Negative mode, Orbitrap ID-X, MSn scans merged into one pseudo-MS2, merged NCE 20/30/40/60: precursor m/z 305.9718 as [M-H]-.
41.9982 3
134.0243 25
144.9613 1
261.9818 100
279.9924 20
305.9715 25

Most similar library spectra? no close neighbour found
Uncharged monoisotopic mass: 306.9803
Chemical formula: C14H7Cl2NO3
Can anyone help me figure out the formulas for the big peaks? 261.9818 C13H6Cl2NO-, 134.0243 C7H4NO2-
Which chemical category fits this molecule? Oxazoles
Any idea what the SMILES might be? O=C(O)c1ccc2nc(-c3cc(Cl)cc(Cl)c3)oc2c1
Any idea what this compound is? Tafamidis
